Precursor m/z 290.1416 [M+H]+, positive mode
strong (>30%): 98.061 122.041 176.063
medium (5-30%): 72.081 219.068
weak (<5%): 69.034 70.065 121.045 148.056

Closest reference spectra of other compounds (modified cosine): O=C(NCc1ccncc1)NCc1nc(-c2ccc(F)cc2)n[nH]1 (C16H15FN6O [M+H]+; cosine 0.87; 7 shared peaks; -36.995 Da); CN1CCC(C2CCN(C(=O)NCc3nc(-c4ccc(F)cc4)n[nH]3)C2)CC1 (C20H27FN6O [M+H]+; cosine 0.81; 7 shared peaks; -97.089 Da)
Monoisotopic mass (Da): 289.1339
Formula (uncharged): C14H16FN5O
Looking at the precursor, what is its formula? C14H17FN5O+
Fragmentation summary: 176.063 C9H7FN3+; 98.061 C5H8NO+; 72.081 C4H10N+
Key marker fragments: 70.065 = pyrrolinium (proline/pyrrolidine immonium)
What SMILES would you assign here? O=C(NCc1nc(-c2ccc(F)cc2)n[nH]1)N1CCCC1
MS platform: Bruker timsTOF Pro 2
CE: 40 eV
CCS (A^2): 168.4
